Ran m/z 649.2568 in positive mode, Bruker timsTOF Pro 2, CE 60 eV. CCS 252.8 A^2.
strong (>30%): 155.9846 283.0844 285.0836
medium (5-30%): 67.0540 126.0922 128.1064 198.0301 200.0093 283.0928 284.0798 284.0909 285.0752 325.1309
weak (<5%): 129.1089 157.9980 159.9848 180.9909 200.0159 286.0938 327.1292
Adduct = [2M+H]+
Formula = C16H21ClN2O3
Smiles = CC(C)Oc1ncc(C(=O)N2CCOC3CCCC32)cc1Cl
